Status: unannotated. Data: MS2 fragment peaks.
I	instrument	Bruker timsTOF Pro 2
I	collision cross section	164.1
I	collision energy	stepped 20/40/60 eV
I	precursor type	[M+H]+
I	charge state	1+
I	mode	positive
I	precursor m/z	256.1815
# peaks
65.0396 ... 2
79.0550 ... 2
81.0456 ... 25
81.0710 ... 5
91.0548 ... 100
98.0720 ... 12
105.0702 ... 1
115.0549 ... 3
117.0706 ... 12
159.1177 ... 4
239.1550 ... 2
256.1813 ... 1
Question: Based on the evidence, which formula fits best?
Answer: C16H21N3
Question: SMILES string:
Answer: c1ccc(C(CC2CCC2)NCc2ncc[nH]2)cc1
Question: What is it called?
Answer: (2-cyclobutyl-1-phenylethyl)[(1H-imidazol-2-yl)methyl]amine
